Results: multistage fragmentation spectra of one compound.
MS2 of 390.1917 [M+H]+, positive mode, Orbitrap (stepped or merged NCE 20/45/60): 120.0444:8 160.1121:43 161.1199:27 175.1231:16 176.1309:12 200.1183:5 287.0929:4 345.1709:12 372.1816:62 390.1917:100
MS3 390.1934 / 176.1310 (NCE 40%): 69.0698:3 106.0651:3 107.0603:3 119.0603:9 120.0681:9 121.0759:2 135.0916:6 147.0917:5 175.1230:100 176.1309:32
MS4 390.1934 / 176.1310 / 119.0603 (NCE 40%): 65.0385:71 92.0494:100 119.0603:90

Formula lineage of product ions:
C22H24N5O2+, minus C11H8N3O2 gives C11H16N2+, minus C4H9 gives C7H7N2+
1. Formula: C22H23N5O2
2. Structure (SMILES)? O=C(O)c1ccccc1Nc1ccnc(Nc2ccc(N3CCCCC3)cc2)n1
